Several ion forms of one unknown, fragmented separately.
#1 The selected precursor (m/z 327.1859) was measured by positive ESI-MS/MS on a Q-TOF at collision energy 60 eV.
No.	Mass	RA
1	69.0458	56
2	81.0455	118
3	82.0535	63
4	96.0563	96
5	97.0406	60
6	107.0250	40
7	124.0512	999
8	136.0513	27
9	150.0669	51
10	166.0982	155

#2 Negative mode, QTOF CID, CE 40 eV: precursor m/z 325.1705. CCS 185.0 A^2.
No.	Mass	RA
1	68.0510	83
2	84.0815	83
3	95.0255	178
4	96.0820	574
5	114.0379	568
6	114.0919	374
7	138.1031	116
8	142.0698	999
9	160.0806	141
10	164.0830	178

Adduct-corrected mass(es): 326.1786 from 327.1859 as [M+H]+, 326.1778 from 325.1705 as [M-H]-.
Molecular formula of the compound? C15H26N4O2S. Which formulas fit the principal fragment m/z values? from the [M+H]+ precursor, 166.0982 C8H12N3O+; 124.0512 C5H6N3O+; 96.0563 C4H6N3+; 82.0535 C4H6N2+; 81.0455 C4H5N2+. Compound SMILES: CC(C)c1nn(C)cc1NC(=O)N(CCO)C1CCSCC1. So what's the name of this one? 1-(2-hydroxyethyl)-3-[1-methyl-3-(propan-2-yl)-1H-pyrazol-4-yl]-1-(thian-4-yl)urea.
